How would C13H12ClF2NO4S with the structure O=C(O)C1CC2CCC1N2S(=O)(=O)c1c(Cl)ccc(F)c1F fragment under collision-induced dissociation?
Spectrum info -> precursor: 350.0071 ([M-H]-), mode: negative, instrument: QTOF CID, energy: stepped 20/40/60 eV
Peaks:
Strong (>30%): 350.0083,330.0020,223.9626
Medium (5-30%): 223.9579,143.9790
Ion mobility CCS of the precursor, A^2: 171.9
